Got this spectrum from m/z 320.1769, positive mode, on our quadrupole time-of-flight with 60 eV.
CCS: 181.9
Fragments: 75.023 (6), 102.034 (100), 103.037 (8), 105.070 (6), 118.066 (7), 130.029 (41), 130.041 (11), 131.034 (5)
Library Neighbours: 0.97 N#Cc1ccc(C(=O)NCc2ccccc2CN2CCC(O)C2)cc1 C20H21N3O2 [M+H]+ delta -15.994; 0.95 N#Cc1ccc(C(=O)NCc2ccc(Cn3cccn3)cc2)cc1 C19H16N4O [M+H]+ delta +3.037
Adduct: [M+H]+
Neutral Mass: 319.1685
Formula: C20H21N3O
Fragments: 130.029 C8H4NO+, 118.066 C8H8N+, 105.070 C8H9+, 102.034 C7H4N+, 75.023 C6H3+
Smiles: N#Cc1ccc(C(=O)NCc2ccccc2CN2CCCC2)cc1
